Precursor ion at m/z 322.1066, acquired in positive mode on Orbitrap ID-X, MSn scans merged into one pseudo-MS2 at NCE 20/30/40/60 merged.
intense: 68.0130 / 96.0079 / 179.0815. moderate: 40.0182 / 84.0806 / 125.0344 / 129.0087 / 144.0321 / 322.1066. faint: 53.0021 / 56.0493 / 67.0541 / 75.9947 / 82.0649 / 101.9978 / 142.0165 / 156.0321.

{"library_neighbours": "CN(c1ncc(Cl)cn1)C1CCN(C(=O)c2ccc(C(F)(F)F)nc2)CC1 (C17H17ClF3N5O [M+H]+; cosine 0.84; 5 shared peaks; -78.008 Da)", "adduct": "[M+H]+", "formula": "C14H16ClN5O2", "diagnostic_ions": "84.0806 = tetrahydropyridinium (piperidine type)", "smiles": "CN(c1ncc(Cl)cn1)C1CCN(C(=O)c2ccno2)CC1"}
